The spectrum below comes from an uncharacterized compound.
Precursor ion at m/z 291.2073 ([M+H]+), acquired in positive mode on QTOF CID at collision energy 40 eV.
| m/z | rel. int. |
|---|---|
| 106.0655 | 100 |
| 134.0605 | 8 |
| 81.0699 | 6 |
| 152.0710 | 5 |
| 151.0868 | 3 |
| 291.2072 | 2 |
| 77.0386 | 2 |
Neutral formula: C17H26N2O2
Structure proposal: C1CCCC(CC(CO)NC(=O)CCc2ccncc2)C1
